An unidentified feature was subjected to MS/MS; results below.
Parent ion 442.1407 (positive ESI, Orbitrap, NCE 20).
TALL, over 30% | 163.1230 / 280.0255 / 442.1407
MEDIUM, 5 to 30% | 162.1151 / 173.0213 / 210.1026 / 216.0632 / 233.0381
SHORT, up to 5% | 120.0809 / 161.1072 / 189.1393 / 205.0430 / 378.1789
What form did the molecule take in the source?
[M+H]+
Precursor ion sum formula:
C20H23F3N3O3S+
Top-ranked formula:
C20H22F3N3O3S
Unsaturation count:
10
Canonical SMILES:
O=C(NCCS(=O)(=O)N1CCN(c2ccccc2)CC1)c1ccccc1C(F)(F)F
